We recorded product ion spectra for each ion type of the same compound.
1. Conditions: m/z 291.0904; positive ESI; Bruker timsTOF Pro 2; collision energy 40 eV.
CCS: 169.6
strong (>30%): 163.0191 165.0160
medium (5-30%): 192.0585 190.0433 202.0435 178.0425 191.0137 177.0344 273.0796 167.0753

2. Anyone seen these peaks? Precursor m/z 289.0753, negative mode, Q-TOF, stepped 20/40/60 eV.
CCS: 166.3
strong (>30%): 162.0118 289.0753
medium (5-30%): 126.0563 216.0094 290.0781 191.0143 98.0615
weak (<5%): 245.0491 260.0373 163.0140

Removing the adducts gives 290.0831 from 291.0904 as [M+H]+; 290.0826 from 289.0753 as [M-H]-.
1. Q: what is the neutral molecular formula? C15H15ClN2O2
2. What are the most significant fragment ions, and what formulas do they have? from the [M-H]- precursor, 260.0373 C13H9ClN2O2-, 245.0491 C13H10ClN2O-, 162.0118 C9H5ClN-, 126.0563 C6H8NO2-, 98.0615 C5H8NO-
3. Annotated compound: 7-chloro-N-[1-(1-hydroxyethyl)cyclopropyl]quinoline-4-carboxamide
4. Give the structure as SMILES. C1(NC(=O)c2ccnc3cc(Cl)ccc23)(C(C)O)CC1
